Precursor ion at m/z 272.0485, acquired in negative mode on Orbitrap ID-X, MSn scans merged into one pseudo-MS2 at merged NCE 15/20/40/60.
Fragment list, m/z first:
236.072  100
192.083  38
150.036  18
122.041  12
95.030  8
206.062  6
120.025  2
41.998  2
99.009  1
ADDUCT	[M+Cl]-
FORMULA	C12H12FNO3
PRECURSOR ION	C12H12ClFNO3-
FRAGMENTS	236.072 C12H11FNO3-, 206.062 C11H9FNO2-, 192.083 C11H11FNO-, 150.036 C8H5FNO-, 122.041 C7H5FN-, 95.030 C6H4F-
NEUTRAL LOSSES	ClH (hydrogen chloride) to 236.072
SMILES	O=C(O)C1CC(=O)N(Cc2cccc(F)c2)C1
